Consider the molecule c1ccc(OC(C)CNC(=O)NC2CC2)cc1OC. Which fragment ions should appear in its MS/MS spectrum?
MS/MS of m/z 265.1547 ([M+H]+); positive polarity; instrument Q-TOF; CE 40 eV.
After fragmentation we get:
141.1026:100[C7H13N2O+] 137.0601:2[C8H9O2+] 125.0602:46[C7H9O2+] 110.0365:10[C6H6O2+] 98.0966:6 93.0340:7[C6H5O+] 84.0449:10[C4H6NO+]
